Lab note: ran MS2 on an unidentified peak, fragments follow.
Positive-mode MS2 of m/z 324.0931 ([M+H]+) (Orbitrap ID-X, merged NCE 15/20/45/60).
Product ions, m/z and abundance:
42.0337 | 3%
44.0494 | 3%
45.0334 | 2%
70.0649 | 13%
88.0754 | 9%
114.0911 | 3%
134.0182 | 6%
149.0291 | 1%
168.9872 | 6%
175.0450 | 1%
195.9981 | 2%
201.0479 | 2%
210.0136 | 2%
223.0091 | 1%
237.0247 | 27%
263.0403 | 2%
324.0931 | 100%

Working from [M+H]+: M = 324.0931 - 1.0073 = 323.0858 Da.
Elemental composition C15H18ClN3OS (-0.3 ppm, RDBE 8), picked from 30 formulas within 5 ppm.
Working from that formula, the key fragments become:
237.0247 C11H10ClN2S+, loss of C4H9NO
88.0754 C4H10NO+, loss of C11H9ClN2S
70.0649 C4H8N+, loss of C11H11ClN2OS
44.0494 C2H6N+, loss of C13H13ClN2OS
42.0337 C2H4N+, loss of C13H15ClN2OS
Answer: 2-{4-[4-(4-chlorophenyl)-1,3-thiazol-2-yl]-1-piperazinyl}ethanol; C15H18ClN3OS; OCCN1CCN(c2nc(-c3ccc(Cl)cc3)cs2)CC1
